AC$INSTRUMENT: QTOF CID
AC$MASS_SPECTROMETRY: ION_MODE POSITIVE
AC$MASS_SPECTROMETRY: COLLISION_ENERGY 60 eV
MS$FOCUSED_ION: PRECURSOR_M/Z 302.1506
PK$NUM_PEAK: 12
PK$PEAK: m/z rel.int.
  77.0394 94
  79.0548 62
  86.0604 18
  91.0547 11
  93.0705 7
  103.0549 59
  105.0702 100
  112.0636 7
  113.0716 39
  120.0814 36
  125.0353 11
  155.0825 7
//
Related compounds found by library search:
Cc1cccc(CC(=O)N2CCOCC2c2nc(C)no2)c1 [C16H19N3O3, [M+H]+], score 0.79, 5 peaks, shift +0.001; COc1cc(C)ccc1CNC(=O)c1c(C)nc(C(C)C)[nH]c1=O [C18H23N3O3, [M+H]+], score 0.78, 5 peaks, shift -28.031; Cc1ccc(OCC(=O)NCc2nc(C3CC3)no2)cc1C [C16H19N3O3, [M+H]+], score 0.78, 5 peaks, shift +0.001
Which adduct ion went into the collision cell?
[M+H]+
Formula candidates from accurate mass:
C16H19N3O3 (+2.3 ppm), C13H26ClF2NS (-3.1 ppm), C11H20ClN7O (+5.1 ppm); 30 CHNOPSFCl formulas within 10 ppm
Which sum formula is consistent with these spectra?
C16H19N3O3
Top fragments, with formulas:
120.0814 C8H10N+; 113.0716 C5H9N2O+; 105.0702 C8H9+; 103.0549 C8H7+; 77.0394 C6H5+
What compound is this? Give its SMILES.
Cc1ccc(C)c(NC(=O)C(=O)N(C)c2c(C)noc2C)c1
